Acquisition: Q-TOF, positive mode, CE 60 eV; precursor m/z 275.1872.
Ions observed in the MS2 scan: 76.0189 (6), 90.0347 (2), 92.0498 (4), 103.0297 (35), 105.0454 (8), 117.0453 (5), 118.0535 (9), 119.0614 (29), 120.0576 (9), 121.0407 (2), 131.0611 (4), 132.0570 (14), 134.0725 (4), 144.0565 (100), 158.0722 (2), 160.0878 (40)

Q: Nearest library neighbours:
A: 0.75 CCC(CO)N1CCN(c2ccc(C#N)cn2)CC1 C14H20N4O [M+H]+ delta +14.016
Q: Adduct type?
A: [M+H]+
Q: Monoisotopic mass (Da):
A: 274.1794
Q: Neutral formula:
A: C15H22N4O
Q: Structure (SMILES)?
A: CN(CCN1CCOC(C)(C)C1)c1ccc(C#N)cn1
